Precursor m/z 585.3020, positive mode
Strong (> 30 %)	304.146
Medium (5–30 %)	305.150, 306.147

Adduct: [2M+Na]+
Formula: C14H23N3OS
Fragments: 304.146 C14H23N3NaOS+
Instrument: Bruker timsTOF Pro 2
Collision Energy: 40 eV
Ccs: 243.5
